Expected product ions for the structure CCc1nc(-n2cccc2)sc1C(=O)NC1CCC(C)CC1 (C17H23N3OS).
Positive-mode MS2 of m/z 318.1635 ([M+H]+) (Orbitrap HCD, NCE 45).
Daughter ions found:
55.0541 (212, C4H7+), 87.0260 (122), 164.0401 (106, C8H8N2S+), 177.0480 (132, C9H9N2S+), 179.0636 (999, C9H11N2S+), 205.0428 (586, C10H9N2OS+), 222.0695 (343, C10H12N3OS+), 318.1631 (228, C17H24N3OS+)
